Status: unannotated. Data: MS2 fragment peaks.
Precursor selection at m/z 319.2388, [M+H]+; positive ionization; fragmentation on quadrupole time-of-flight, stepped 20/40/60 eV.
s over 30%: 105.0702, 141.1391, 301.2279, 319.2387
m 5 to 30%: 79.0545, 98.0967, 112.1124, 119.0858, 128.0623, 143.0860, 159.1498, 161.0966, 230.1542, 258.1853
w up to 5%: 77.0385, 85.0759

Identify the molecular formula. C19H30N2O2. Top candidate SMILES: Cc1ccc(CCCC(=O)N2CCN(CC(C)(C)O)CC2)cc1. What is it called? 1-[4-(2-hydroxy-2-methylpropyl)piperazin-1-yl]-4-(4-methylphenyl)butan-1-one.
